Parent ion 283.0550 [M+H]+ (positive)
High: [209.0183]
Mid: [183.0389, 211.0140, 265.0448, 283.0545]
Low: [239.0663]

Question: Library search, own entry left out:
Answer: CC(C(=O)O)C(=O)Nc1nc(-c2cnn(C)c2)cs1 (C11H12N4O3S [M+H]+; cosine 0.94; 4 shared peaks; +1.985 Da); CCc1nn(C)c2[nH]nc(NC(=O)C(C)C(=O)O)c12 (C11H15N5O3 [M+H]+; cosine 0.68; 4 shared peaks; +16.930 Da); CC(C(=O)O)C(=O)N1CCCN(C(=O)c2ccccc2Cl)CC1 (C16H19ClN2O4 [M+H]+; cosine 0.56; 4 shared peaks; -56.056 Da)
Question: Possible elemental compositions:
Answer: C13H15O3PS (-0.8 ppm), C12H11FN2O3S (+1.0 ppm), C10H13F3N2S2 (+1.8 ppm), C10H8F2N6S (-7.8 ppm), C9H15O8P (-9.7 ppm); 54 CHNOPSFCl formulas within 10 ppm
Question: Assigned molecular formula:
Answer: C12H11FN2O3S
Question: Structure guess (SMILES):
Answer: Cc1c(F)ccc2sc(NC(=O)C(C)C(=O)O)nc12
Question: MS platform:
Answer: Bruker timsTOF Pro 2
Question: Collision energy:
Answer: 20 eV
Question: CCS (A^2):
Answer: 158.2
